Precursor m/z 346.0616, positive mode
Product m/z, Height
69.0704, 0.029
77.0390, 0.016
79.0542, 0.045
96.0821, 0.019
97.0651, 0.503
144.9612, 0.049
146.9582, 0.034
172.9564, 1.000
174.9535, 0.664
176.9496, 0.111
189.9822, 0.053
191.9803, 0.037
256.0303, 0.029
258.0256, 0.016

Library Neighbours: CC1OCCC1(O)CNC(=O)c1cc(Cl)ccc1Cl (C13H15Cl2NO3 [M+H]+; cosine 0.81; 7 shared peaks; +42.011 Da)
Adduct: [M+H]+
Formula: C15H17Cl2NO4
Rdbe: 7
Smiles: COC(=O)C1(CNC(=O)c2cc(Cl)ccc2Cl)CCOCC1
Instrument: Bruker timsTOF Pro 2
Collision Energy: 40 eV
Ccs: 174.3
